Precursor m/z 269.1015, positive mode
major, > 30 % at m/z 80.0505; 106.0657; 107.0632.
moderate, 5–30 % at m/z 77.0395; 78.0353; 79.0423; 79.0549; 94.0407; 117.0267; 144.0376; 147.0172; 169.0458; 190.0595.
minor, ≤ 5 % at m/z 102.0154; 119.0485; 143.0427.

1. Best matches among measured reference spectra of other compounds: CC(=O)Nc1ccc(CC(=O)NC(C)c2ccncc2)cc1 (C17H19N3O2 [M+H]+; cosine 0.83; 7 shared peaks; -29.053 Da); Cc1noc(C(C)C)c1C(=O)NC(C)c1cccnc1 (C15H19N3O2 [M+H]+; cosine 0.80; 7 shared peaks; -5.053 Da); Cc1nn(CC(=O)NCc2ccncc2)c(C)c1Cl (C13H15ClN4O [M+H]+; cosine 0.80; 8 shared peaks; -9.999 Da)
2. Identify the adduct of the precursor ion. [M+H]+
3. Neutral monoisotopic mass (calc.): 268.0936
4. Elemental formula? C12H11F3N4
5. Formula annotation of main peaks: 106.0657 C7H8N+, 80.0505 C5H6N+, 78.0353 C5H4N+
6. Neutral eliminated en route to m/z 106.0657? C5H4F3N3
7. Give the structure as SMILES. FC(F)(F)c1ccnc(NC(C)c2cccnc2)n1
8. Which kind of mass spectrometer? Bruker timsTOF Pro 2
9. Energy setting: 60 eV
10. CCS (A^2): 154.1
